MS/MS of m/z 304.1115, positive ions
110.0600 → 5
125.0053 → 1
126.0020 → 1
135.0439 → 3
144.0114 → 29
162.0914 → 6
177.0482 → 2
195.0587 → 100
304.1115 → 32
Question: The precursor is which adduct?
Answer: [M+H]+
Question: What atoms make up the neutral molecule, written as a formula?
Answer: C15H17N3O2S
Question: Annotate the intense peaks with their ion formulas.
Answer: 195.0587 C9H11N2OS+; 162.0914 C10H12NO+; 110.0600 C6H8NO+
Question: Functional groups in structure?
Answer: amide; pyridine; pyrrolidine; thiazole
Question: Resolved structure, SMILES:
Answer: Cc1ccc(OC2CCN(C(=O)c3csc(C)n3)C2)nc1
Question: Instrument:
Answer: Orbitrap ID-X
Question: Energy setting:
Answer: NCE 20
